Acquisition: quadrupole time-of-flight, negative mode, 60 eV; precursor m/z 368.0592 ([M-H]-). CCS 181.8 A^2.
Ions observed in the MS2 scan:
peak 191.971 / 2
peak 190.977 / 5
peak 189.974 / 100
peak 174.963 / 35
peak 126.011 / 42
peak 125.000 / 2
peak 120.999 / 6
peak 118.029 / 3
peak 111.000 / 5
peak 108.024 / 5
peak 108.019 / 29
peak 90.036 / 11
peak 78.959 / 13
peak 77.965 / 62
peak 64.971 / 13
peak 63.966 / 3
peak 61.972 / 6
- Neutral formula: C14H16ClN5O3S
- Give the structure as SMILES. O=C(Nc1cn[nH]c1)N1CCN(S(=O)(=O)c2ccccc2Cl)CC1
- Give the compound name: 4-(2-chlorobenzenesulfonyl)-N-(1H-pyrazol-4-yl)piperazine-1-carboxamide
